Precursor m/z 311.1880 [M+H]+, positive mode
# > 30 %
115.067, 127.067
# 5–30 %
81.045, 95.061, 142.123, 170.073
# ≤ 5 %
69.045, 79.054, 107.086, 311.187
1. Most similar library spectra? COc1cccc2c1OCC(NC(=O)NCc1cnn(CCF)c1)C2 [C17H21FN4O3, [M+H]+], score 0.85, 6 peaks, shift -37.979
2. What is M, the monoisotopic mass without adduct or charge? 310.1805
3. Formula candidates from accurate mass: C15H23FN4O2 (+0.7 ppm), C8H20F2N10O (+5.7 ppm), C15H32ClO2P (-6.8 ppm), C15H28F2O2S (+9.4 ppm); 22 CHNOPSFCl formulas within 10 ppm
4. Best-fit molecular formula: C15H23FN4O2
5. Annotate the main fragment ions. 170.073 C7H9FN3O+, 142.123 C8H16NO+, 127.067 C6H8FN2+, 115.067 C5H8FN2+, 81.045 C4H5N2+
6. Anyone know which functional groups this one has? urea; pyrazole
7. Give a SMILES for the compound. O1CC2(CCC(NC(=O)NCc3cnn(CCF)c3)CC2)C1
8. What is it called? 1-{[1-(2-fluoroethyl)-1H-pyrazol-4-yl]methyl}-3-{2-oxaspiro[3.5]nonan-7-yl}urea
9. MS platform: Bruker timsTOF Pro 2
10. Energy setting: stepped 20/40/60 eV
11. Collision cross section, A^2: 179.3
